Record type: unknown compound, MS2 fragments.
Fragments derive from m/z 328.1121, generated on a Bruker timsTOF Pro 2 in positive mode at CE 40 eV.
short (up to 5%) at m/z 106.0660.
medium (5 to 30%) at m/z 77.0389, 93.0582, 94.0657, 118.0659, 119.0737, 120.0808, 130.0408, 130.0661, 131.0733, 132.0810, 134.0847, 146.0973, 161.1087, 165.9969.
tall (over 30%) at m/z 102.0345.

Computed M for [M+H]+: 328.1121 - 1.0073 = 327.1048
58 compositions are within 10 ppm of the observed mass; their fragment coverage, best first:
C10H17N9S2 0.0 ppm, 100%
C17H17N3O2S +2.1 ppm, 100%
C13H17N3O7 -5.6 ppm, 100%
No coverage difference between C17H17N3O2S and C10H17N9S2 was observed; formula = C17H17N3O2S (+2.1 ppm, RDBE 11).
With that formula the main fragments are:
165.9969 C7H4NO2S+, loss of C10H14N2
134.0847 C8H10N2+, loss of C9H8NO2S
120.0808 C8H10N+, loss of C9H8N2O2S
119.0737 C8H9N+, loss of C9H9N2O2S
118.0659 C8H8N+, loss of C9H10N2O2S
102.0345 C7H4N+, loss of C10H14N2O2S
94.0657 C6H8N+, loss of C11H10N2O2S
Match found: C17H17N3O2S / N#Cc1ccc(S(=O)(=O)N2CCC(Nc3ccccc3)C2)cc1
